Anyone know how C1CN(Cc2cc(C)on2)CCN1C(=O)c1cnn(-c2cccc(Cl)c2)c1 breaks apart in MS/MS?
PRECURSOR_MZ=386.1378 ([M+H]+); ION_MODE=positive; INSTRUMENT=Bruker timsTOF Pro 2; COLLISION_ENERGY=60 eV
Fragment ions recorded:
DOMINANT, above 30% of base peak: 205.0170. INTERMEDIATE, 5-30%: 110.9999; 123.0001; 138.0110; 141.0449; 142.0529; 149.0158; 150.0109; 163.0064; 170.0478; 177.0218; 178.0060; 179.0084. MINOR, below 5%: 114.0343; 162.0113.
